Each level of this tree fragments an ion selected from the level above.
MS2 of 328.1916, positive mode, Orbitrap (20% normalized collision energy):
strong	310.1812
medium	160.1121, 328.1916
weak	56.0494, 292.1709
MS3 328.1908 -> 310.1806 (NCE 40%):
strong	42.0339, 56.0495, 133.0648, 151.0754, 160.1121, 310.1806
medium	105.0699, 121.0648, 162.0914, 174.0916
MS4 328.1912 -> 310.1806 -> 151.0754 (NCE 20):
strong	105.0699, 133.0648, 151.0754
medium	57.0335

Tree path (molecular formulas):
C20H26NO3+ -(H2O)-> C20H24NO2+ -(C11H13N)-> C9H11O2+
adduct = [M+H]+
formula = C20H25NO3
class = Organoheterocyclic compounds > Piperidines > Phenylpiperidines
smiles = CC(C(O)c1ccc(O)cc1)N1CCC(O)(c2ccccc2)CC1
name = Traxoprodil
